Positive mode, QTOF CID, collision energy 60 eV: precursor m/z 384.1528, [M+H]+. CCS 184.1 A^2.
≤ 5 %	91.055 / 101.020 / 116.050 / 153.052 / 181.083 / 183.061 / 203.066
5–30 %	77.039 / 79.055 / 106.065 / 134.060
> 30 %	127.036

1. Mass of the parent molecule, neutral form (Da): 383.1445
2. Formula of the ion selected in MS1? C21H20F2N3O2+
3. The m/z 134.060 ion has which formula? C8H8NO+
4. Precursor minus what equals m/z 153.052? C12H13N3O2
5. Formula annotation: C21H19F2N3O2
6. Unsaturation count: 13
7. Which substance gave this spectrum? 3-({5-[1-(3,5-difluorophenyl)cyclopentyl]-1,2,4-oxadiazol-3-yl}methyl)benzamide
8. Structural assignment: NC(=O)c1cccc(Cc2noc(C3(c4cc(F)cc(F)c4)CCCC3)n2)c1
